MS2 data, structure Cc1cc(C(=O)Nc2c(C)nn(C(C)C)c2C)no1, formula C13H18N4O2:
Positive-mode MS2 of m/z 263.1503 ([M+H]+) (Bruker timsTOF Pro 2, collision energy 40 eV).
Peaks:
84.0459 6 C4H6NO+
95.0615 7 C5H7N2+
110.0248 9 C5H4NO2+
110.0728 9 C5H8N3+
111.0797 5
121.0406 4 C6H5N2O+
138.0671 100 C6H8N3O+
180.0778 4
